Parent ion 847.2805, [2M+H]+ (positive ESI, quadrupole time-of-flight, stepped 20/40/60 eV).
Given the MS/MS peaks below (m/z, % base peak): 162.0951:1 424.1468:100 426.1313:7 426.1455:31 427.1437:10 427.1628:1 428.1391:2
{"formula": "C20H26ClN3O3S", "precursor_ion": "C40H53Cl2N6O6S2+", "groups": "amide; sulfonamide; benzene ring; pyridine; aryl chloride", "smiles": "CCN(CC)S(=O)(=O)c1cc(NC(=O)C(c2ccncc2)C(C)C)ccc1Cl"}
